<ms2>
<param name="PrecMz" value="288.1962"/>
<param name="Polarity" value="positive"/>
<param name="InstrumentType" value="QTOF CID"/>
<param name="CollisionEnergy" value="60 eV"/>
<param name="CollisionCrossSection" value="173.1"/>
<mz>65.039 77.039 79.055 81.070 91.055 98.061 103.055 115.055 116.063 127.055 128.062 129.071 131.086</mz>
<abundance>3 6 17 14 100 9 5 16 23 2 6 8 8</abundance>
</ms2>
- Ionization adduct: [M+H]+
- What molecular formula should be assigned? C18H25NO2
- For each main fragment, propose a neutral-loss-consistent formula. 131.086 C10H11+; 129.071 C10H9+; 116.063 C9H8+; 115.055 C9H7+; 98.061 C5H8NO+; 91.055 C7H7+; 81.070 C6H9+; 79.055 C6H7+
- Lost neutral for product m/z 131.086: C8H15NO2
- Compute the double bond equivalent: 7
- Functional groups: amide; methoxy; benzene ring
- Enter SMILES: C(CC1(C(=O)NCC2CC2c2ccccc2)CCC1)OC
